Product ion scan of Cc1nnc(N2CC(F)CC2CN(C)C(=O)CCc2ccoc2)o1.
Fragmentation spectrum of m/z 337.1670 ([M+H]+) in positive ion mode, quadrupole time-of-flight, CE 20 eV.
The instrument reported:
strong (>30%): 159.094 [C7H12FN2O+] 179.082 215.131 [C9H16FN4O+] 337.168 [C16H22FN4O3+]
weak (<5%): 137.072 224.109 [C12H15FNO2+] 317.161 [C16H21N4O3+]
Ion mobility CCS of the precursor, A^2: 174.0
